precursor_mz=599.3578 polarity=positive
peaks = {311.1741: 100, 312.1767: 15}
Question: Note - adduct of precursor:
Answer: [2M+Na]+
Question: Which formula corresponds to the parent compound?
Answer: C17H24N2O2
Question: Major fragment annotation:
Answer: 311.1741 C17H24N2NaO2+
Question: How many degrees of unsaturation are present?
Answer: 7
Question: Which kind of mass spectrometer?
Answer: Bruker timsTOF Pro 2
Question: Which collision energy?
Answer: 20 eV
Question: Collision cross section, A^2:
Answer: 250.6
